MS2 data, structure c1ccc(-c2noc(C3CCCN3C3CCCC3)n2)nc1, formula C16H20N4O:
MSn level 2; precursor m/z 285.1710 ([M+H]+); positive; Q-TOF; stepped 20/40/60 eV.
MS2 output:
# m/z	相対強度
70.0653	100.0
148.0508	42.6
138.1284	41.6
285.1715	37.0
78.0339	13.4
120.0559	7.3
217.1094	4.1
